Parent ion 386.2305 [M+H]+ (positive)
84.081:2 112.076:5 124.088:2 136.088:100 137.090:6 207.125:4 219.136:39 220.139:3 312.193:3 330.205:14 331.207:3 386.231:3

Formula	C19H27N7O2
Diagnostic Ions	84.081 = tetrahydropyridinium (piperidine type)
Rdbe	10
Smiles	CCC(=O)N1CCCC(C(=O)Nc2cnn(Cc3nnc4n3CCCC4)c2)C1
Instrument	Bruker timsTOF Pro 2
Collision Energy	40 eV
Ccs	190.3
